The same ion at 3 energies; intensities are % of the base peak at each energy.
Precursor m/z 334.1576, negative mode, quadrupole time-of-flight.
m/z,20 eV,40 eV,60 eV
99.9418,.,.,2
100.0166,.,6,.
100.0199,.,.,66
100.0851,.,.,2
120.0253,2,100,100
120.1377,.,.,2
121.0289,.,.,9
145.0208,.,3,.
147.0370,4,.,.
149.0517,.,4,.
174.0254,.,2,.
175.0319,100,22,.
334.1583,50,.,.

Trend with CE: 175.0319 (C9H4FN2O-) dominant early, 120.0253 (C7H3FN-) dominant late.
Question: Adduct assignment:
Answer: [M-H]-
Question: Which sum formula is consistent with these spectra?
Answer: C17H22FN3O3
Question: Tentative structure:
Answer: COCC1CN(C(=O)NCc2ccc(C#N)c(F)c2)CC(C)(C)O1
